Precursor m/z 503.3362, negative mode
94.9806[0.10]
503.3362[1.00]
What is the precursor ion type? [M-H]-. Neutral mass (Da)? 504.3451. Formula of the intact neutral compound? C30H48O6. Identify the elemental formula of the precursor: C30H47O6-. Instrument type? Orbitrap ID-X. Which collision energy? NCE 20%.
